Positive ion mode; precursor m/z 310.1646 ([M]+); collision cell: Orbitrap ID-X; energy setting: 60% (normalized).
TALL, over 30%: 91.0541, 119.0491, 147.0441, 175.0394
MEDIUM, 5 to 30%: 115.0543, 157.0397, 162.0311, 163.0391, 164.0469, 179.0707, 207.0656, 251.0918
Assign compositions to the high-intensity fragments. 251.0918 C13H15O5+; 207.0656 C11H11O4+; 179.0707 C10H11O3+; 175.0394 C10H7O3+; 164.0469 C9H8O3+; 147.0441 C9H7O2+; 119.0491 C8H7O+; 91.0541 C7H7+. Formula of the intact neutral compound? C16H24NO5+. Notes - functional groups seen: ester; phenol; methoxy; quaternary ammonium; benzene ring. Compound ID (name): sinapine iodide. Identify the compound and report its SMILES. COc1cc(C=CC(=O)OCC[N+](C)(C)C)cc(OC)c1O.
